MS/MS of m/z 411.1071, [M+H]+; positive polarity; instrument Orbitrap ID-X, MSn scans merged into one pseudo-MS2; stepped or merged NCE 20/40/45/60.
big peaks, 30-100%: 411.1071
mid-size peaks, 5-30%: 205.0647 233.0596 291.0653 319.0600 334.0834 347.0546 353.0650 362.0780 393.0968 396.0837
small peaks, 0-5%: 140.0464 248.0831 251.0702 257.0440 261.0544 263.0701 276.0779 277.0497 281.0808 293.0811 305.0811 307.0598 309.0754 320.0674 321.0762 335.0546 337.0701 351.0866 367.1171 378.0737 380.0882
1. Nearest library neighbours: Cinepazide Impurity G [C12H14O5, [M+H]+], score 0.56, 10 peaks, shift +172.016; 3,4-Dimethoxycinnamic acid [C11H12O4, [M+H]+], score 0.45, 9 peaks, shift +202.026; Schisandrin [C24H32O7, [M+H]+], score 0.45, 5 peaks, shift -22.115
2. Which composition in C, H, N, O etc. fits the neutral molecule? C22H18O8
3. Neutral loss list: CH3 (a methyl radical) to 396.0837; H2O (water) to 393.0968
4. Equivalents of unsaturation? 14
5. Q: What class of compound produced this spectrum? Lignans, neolignans and related compounds > Arylnaphthalene lignans
6. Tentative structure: COc1cc(-c2c3c(c(O)c4cc5c(cc24)OCO5)COC3=O)cc(OC)c1OC
7. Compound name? Dehydropodophyllotoxin
8. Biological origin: Hernandia ovigera, Hernandia guianensis and 5 more
